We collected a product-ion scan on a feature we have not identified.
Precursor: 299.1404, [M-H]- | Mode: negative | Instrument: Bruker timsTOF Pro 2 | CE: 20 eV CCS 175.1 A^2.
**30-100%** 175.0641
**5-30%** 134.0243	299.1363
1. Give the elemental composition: C17H20N2O3
2. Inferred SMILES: CC(C)c1cnc(COc2cccc(NC(=O)C3CC3)c2)o1
